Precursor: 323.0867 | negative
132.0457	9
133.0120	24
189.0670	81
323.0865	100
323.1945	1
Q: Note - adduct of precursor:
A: [M-H]-
Q: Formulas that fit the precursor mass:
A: C18H16N2O2S (+2.2 ppm), C10H17F5N2O2S (+2.7 ppm), C16H21O3PS (-2.9 ppm), C12H18ClF5O2 (+7.5 ppm); 74 CHNOPSFCl formulas within 10 ppm
Q: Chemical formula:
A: C18H16N2O2S
Q: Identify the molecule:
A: N-[2-methyl-5-(methylcarbamoyl)phenyl]-1-benzothiophene-3-carboxamide
Q: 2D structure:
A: CNC(=O)c1ccc(C)c(NC(=O)c2csc3ccccc23)c1
Q: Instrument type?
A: Bruker timsTOF Pro 2
Q: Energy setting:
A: 20 eV
Q: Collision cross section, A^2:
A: 180.9
